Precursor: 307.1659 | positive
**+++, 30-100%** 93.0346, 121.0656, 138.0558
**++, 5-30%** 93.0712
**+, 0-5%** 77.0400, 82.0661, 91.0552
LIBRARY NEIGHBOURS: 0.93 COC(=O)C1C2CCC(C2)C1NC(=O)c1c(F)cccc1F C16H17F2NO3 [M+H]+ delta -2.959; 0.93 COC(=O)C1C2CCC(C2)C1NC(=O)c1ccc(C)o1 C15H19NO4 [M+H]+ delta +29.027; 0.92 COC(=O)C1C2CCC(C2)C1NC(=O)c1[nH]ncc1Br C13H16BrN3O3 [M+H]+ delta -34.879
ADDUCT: [M+H]+
CANDIDATE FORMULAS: C16H22N2O4 (+2.2 ppm), C14H24F2N2OS (+2.9 ppm), C19H21F3 (-3.0 ppm); 24 CHNOPSFCl formulas within 10 ppm
FORMULA: C16H22N2O4
FRAGMENTS: 138.0558 C7H8NO2+; 121.0656 C8H9O+; 93.0712 C7H9+; 93.0346 C6H5O+; 91.0552 C7H7+; 77.0400 C6H5+
SMILES: COC(=O)C1C2CCC(C2)C1NC(=O)c1ncoc1C(C)C
INSTRUMENT: Bruker timsTOF Pro 2
COLLISION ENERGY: 40 eV
CCS: 168.6
